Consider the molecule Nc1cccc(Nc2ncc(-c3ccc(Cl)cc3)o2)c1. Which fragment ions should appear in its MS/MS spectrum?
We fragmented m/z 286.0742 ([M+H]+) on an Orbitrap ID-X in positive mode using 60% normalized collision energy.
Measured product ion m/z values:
65.0384 335
80.0493 258
81.0571 76
89.0384 51
92.0493 771 C6H6N+
93.0571 71 C6H7N+
107.0603 223 C6H7N2+
108.0681 99 C6H8N2+
110.0600 999
116.0494 117 C8H6N+
117.0573 908 C8H7N+
125.0152 646 C7H6Cl+
135.0553 260
146.0714 195 C8H8N3+
147.0555 50
147.0793 57 C8H9N3+
150.0107 119 C8H5ClN+
152.0263 237 C8H7ClN+
208.1002 128 C14H12N2+
241.0540 58 C14H10ClN2+
